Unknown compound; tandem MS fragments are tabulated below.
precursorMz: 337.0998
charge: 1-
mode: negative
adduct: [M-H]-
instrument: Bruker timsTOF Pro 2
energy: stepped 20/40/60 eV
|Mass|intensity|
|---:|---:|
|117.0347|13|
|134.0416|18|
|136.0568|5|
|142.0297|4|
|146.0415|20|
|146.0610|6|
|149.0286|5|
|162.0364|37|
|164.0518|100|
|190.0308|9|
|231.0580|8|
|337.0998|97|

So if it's [M-H]-, the molecule itself is 337.0998 + 1.0073 = 338.1071 Da.
Accurate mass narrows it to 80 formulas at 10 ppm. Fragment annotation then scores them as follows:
C12H15FN8OS -0.8 ppm, 100%
C10H17F2N6O3P +0.9 ppm, 100%
C19H15FN2O3 +1.2 ppm, 100%
C14H16ClFN6O +3.7 ppm, 100%
C13H16FN6O2P +4.3 ppm, 100%
Coverage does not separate C19H15FN2O3 from C12H15FN8OS; the formula is C19H15FN2O3 (+1.2 ppm, RDBE 13).
Subformula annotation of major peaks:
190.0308 C10H5FNO2-, loss of C9H9NO
164.0518 C9H7FNO-, loss of C10H7NO2
162.0364 C9H5FNO-, loss of C10H9NO2
149.0286 C8H4FNO-, loss of C11H10NO2
146.0610 C9H8NO-, loss of C10H6FNO2
146.0415 C9H5FN-, loss of C10H9NO3
136.0568 C8H7FN-, loss of C11H7NO3
134.0416 C8H5FN-, loss of C11H9NO3
117.0347 C8H5O-, loss of C11H9FN2O2
Substructures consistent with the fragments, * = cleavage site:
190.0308 *C(=O)C1CC(=O)Nc2cc(F)ccc21
164.0518 *C1CC(=O)Nc2cc(F)ccc21
162.0364 *C1CC(=O)Nc2cc(F)ccc21
149.0286 *CC(=O)Nc1cc(F)ccc1*
Everything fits O=C1CC(C(=O)NCc2cc3ccccc3o2)c2ccc(F)cc2N1, a C19H15FN2O3 molecule.
